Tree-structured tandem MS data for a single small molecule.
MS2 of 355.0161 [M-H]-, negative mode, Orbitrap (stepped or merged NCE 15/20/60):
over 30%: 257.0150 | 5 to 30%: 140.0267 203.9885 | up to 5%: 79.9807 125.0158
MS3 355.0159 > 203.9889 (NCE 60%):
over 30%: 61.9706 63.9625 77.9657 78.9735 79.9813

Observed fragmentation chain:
C14H12ClN2O5S- -(C7H5NO3)-> C7H7ClNO2S-
1. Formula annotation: C14H13ClN2O5S
2. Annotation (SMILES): Cc1cc(Cl)ccc1S(=O)(=O)N1CCc2onc(C(=O)O)c2C1
